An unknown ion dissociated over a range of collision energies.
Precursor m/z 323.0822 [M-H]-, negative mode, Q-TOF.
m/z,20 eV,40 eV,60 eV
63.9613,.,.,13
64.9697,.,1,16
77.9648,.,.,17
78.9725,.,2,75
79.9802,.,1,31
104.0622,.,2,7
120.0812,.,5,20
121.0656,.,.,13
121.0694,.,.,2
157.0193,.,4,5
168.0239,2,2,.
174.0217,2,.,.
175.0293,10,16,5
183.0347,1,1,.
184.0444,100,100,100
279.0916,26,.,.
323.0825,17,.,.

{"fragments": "279.0916 C12H15N4O2S-, 184.0444 C8H10NO2S-, 175.0293 C4H7N4O2S-, 121.0656 C8H9O-, 79.9802 H2NO2S-, 78.9725 HNO2S-, 77.9648 NO2S-, 64.9697 HO2S-", "formula": "C13H16N4O4S", "smiles": "Cc1ccc(S(=O)(=O)NCc2cnn(C)n2)c(C)c1C(=O)O"}
